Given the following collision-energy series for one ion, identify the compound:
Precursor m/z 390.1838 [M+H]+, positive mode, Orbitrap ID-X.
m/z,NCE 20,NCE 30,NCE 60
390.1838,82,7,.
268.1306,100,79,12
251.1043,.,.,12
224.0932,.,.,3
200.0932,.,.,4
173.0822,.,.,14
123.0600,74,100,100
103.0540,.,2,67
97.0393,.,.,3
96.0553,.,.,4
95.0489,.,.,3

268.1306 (C13H14N7+) is most intense at low collision energy but is overtaken by 123.0600 (C8H8F+) at high collision energy.
Fragments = 268.1306 C13H14N7+; 251.1043 C13H11N6+; 173.0822 C9H9N4+; 123.0600 C8H8F+; 103.0540 C8H7+
Formula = C21H20FN7
Smiles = CC(Nc1cc(-c2cnn(C)c2)cc(Nc2cnccn2)n1)c1ccc(F)cc1
Name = ilginatinib
